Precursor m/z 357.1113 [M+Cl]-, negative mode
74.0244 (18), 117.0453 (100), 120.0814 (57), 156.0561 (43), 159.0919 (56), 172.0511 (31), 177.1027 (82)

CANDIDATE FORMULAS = C13H18F4N4O (+0.7 ppm), C18H26OS2 (-1.9 ppm), C10H19F5N4O2 (-2.9 ppm), C18H18N4O2 (-3.3 ppm), C11H23F4N2O2P (-4.4 ppm); 21 CHNOPSFCl formulas within 5 ppm
FORMULA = C18H18N4O2
GROUPS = amide; benzene ring; pyrazole
SMILES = c1cc2[nH]ncc2cc1C(=O)NCC(=O)Nc1c(C)cccc1C
INSTRUMENT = Orbitrap ID-X
COLLISION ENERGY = NCE 60%
